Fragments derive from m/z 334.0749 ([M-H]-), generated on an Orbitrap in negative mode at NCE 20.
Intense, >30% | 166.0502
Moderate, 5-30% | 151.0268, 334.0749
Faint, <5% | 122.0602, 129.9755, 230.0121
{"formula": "C16H17NO5S", "smiles": "c1(OC)ccc(C(=O)O)cc1NS(=O)(=O)CCc1ccccc1", "name": "4-methoxy-3-(2-phenylethanesulfonamido)benzoic acid"}
